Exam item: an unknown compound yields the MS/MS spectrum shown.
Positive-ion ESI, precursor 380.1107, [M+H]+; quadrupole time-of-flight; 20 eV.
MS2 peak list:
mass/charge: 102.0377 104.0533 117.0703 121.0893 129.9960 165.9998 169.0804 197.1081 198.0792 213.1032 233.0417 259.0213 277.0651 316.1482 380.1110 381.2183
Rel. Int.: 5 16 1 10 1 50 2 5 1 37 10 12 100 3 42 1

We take [M+H]+, so the intact neutral weighs 380.1107 - 1.0073 = 379.1034 Da.
There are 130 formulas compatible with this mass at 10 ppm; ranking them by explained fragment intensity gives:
C17H21N3O3S2 +2.6 ppm, 100%
C15H15F2N7OS +1.9 ppm, 98%
C9H23ClFN7O2S2 +1.9 ppm, 94%
With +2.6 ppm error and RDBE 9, C17H21N3O3S2 fits the fragments better than the alternatives.
Subformula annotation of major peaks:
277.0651 C13H13N2O3S+, loss of C4H9NS
213.1032 C13H13N2O+, loss of C4H9NO2S2
165.9998 C4H8NO2S2+, loss of C13H14N2O
121.0893 C8H11N+, loss of C9H11N2O3S2
104.0533 C4H10NS+, loss of C13H12N2O3S
Fragment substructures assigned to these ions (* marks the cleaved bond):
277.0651 *S(=O)(=O)c1c[nH]c(C(=O)Nc2cc(C)ccc2C)c1
213.1032 *c1c[nH]c(C(=O)Nc2cc(C)ccc2C)c1
165.9998 *S(=O)(=O)N1CCSCC1
121.0893 *Nc1cc(C)ccc1C
The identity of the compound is Cc1ccc(C)c(NC(=O)c2cc(S(=O)(=O)N3CCSCC3)c[nH]2)c1, formula C17H21N3O3S2.
